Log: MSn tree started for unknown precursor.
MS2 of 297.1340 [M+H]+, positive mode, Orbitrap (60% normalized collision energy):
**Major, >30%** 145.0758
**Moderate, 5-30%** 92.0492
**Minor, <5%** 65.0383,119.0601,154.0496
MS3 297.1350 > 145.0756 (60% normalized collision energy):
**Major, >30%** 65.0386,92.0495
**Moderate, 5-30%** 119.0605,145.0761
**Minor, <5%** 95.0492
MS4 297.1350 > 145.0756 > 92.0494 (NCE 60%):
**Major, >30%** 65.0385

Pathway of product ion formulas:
C16H17N4O2+ -(C7H8N2O2)-> C9H9N2+ -(C3H3N)-> C6H6N+
FORMULA	C16H16N4O2
SMILES	c1ccc2[nH]c(C(C)NC(=O)c3cc(C4CC4)on3)nc2c1
